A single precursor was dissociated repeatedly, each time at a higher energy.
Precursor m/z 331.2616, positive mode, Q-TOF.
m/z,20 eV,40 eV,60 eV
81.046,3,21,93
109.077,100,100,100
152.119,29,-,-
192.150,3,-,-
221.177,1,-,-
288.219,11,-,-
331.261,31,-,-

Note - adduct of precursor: [M+H]+. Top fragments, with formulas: 288.219 C16H26N5+; 152.119 C8H14N3+; 109.077 C6H9N2+; 81.046 C4H5N2+. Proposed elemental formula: C18H30N6. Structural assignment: CCn1cc(CN(C)CC2CCCN(C)C2c2ccnn2C)cn1.
